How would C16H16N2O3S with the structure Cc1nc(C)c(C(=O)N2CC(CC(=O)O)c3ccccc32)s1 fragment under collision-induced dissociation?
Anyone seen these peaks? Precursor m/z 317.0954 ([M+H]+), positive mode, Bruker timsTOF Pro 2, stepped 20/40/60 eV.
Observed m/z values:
```
mz:70.996 ab:73
mz:91.055 ab:24 C7H7+
mz:112.022 ab:88 C5H6NS+
mz:113.030 ab:85 C5H7NS+
mz:114.037 ab:44 C5H8NS+
mz:118.066 ab:155 C8H8N+
mz:130.066 ab:100 C9H8N+
mz:140.017 ab:279 C6H6NOS+
mz:158.061 ab:59 C10H8NO+
mz:257.075 ab:36 C14H13N2OS+
mz:317.097 ab:1000 C16H17N2O3S+
```
